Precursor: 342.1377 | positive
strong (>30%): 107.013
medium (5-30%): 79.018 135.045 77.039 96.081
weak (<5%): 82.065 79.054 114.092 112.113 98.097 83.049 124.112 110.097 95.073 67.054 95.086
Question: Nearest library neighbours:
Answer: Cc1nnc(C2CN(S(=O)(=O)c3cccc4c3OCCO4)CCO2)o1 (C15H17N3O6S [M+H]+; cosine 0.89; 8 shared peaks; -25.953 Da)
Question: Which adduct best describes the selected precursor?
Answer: [M+H]+
Question: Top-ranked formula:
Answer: C16H23NO5S
Question: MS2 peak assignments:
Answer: 135.045 C8H7O2+; 107.013 C6H3O2+; 96.081 C6H10N+; 79.018 C5H3O+; 77.039 C6H5+
Question: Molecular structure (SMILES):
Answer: CCC1(CO)CCN(S(=O)(=O)c2cccc3c2OCCO3)CC1
Question: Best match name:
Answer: [1-(2,3-dihydro-1,4-benzodioxine-5-sulfonyl)-4-ethylpiperidin-4-yl]methanol
Question: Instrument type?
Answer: Bruker timsTOF Pro 2
Question: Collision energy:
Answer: 60 eV
Question: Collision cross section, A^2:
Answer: 172.1
